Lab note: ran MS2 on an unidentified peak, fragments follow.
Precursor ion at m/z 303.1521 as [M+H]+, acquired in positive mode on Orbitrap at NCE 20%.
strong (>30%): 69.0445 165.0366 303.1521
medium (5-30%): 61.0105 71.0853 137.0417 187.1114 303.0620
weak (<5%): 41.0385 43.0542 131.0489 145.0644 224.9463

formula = C17H22N2OS
smiles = CCCCCOc1ccccc1C(=CSC)n1ccnc1
name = Neticonazole
